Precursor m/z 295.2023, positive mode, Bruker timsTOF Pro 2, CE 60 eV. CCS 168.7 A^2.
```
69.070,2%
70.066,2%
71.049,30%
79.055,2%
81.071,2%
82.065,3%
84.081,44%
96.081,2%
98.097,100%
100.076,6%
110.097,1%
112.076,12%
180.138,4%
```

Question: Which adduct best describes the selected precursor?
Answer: [M+H]+
Question: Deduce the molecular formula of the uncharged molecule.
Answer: C16H26N2O3
Question: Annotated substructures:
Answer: amide, lactam, piperidine
Question: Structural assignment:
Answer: O=C1CCCCN1CC1CCN(C(=O)C2CCCO2)CC1
